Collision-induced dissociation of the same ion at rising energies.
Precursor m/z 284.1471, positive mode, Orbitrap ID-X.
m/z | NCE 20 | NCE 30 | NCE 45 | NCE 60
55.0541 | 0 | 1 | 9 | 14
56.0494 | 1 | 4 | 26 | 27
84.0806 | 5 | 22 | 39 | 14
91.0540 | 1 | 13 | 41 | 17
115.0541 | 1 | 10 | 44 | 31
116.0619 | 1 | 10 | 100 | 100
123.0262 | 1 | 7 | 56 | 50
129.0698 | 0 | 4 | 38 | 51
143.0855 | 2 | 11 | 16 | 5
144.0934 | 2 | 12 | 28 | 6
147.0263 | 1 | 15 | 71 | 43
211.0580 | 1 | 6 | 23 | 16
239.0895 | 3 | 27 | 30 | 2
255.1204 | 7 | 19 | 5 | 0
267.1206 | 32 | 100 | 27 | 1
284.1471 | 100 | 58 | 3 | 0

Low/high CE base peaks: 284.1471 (C18H22NS+) / 116.0619 (C9H8+).
adduct	[M+H]+
formula	C18H21NS
smiles	Cc1ccc(Sc2ccccc2C2CCNCC2)cc1
name	Tedatioxetine
